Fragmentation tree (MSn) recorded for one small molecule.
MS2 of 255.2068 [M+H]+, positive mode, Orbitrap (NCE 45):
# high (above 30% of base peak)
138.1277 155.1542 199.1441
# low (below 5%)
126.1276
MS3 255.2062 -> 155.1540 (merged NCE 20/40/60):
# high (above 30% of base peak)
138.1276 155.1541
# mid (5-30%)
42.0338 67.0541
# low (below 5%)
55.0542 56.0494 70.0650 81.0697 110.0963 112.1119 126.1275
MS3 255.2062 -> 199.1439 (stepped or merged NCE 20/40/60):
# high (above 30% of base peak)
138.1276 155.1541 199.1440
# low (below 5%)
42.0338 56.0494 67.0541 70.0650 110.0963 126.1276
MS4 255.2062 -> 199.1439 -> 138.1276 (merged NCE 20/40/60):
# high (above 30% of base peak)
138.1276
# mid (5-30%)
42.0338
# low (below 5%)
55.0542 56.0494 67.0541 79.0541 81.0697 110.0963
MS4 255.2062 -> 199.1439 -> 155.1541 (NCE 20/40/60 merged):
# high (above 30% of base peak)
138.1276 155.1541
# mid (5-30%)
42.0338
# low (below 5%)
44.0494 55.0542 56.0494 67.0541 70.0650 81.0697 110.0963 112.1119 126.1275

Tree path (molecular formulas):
C14H27N2O2+ -(C5H8O2)-> C9H19N2+
C14H27N2O2+ -(C4H8)-> C10H19N2O2+ -(CH3NO2)-> C9H16N+
C14H27N2O2+ -(C4H8)-> C10H19N2O2+ -(CO2)-> C9H19N2+
Q: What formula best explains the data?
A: C14H26N2O2
Q: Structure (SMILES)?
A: CC(C)(C)OC(=O)N1CCC2(CCNCC2)CC1
